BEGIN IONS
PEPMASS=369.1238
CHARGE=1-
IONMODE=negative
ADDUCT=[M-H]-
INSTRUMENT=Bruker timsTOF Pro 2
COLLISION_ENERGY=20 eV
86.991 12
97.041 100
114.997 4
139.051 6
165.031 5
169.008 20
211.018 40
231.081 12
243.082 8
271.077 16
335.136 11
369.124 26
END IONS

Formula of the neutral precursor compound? C15H22N4O5S
Give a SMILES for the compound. O(C)CC(=O)N1CCN(C(=O)CSCC(=O)Nc2cc(C)on2)CC1
Substance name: 2-({2-[4-(2-methoxyacetyl)piperazin-1-yl]-2-oxoethyl}sulfanyl)-N-(5-methyl-1,2-oxazol-3-yl)acetamide
